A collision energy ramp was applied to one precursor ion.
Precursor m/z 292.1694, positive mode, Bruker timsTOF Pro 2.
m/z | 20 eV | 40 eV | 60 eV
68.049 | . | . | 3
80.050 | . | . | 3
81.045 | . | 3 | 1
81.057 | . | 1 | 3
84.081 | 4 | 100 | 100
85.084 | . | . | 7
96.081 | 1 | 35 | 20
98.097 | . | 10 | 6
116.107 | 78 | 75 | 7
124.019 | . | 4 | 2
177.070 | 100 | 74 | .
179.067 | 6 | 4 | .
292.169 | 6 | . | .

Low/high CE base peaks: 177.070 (C6H13N2O2S+) / 84.081 (C5H10N+).
Adduct	[M+H]+
Formula	C12H25N3O3S
Smiles	CC1CN(S(=O)(=O)N2CCCCC2CN)C(C)CO1
